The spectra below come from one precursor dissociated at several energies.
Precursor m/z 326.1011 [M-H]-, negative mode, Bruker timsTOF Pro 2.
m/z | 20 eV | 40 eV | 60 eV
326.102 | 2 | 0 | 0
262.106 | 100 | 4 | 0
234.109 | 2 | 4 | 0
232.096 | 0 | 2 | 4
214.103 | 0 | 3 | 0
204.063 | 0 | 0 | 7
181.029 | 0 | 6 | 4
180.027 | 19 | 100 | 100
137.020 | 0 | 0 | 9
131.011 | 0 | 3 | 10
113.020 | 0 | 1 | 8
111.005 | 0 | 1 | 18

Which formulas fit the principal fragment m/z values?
180.027 C9H4F2NO-; 111.005 C6HF2-
Formula:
C16H16F3NO3
2D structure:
O=C(O)C1CC2CCCCC2N1C(=O)c1ccc(F)c(F)c1F
